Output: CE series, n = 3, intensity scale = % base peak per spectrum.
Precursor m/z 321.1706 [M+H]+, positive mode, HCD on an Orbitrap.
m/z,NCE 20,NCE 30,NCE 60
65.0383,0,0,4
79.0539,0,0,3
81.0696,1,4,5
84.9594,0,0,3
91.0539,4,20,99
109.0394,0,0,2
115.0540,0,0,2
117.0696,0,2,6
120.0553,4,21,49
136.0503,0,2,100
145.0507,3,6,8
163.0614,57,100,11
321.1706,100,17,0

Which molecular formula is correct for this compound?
C19H20N4O
Molecular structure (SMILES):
C(c1ccccc1)C1(CNC(=O)c2nccn3ccnc23)CCC1
